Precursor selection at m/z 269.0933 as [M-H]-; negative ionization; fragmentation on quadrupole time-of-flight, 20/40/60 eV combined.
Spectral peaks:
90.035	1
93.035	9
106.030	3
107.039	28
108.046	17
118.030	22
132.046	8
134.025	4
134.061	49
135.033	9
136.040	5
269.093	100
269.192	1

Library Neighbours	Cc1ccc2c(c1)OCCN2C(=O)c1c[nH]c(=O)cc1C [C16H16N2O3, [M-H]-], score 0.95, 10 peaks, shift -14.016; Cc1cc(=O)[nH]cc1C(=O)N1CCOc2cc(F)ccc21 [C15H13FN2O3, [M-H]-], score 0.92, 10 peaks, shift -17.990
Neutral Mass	270.1004
Candidate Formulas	C15H14N2O3 (+0.5 ppm), C9H15N6O2P (+4.3 ppm), C12H21ClF2S (-5.5 ppm), C10H20FO5P (-9.9 ppm); 29 CHNOPSFCl formulas within 10 ppm
Formula	C15H14N2O3
Fragments	135.033 C7H5NO2-, 134.061 C8H8NO-, 118.030 C7H4NO-, 108.046 C6H6NO-, 107.039 C6H5NO-
Groups	amide, benzene ring, pyridine
Smiles	Cc1cc(=O)[nH]cc1C(=O)N1CCOc2ccccc21
